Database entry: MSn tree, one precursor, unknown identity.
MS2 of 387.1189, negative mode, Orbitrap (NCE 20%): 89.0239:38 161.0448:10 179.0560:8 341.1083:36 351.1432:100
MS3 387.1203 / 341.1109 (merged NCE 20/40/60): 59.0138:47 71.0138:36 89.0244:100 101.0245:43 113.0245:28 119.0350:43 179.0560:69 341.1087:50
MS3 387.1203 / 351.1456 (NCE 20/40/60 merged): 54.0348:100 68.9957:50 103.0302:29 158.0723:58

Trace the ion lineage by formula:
C17H19ClF3N4O-, minus CHFN gives C16H18ClF2N3O-
C17H19ClF3N4O-, minus ClH gives C17H18F3N4O-
ADDUCT: [M+Cl]-
FORMULA: C17H19F3N4O
SMILES: Cn1nc(-c2cccnc2)cc1C(=O)NC1(C(F)(F)F)CCCCC1
